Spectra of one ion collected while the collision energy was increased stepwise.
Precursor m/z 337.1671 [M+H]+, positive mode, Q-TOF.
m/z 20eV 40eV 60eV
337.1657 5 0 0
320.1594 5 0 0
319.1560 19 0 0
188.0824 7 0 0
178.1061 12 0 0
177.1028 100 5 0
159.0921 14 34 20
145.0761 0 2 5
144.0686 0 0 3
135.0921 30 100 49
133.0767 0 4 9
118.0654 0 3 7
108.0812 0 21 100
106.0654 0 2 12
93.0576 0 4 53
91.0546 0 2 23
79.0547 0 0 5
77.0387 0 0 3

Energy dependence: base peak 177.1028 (C10H13N2O+) at low CE -> 108.0812 (C7H10N+) at high CE.
formula	C19H20N4O2
smiles	CC(=O)Nc1ccc(C)cc1NCc1nc(-c2cccc(C)c2)no1
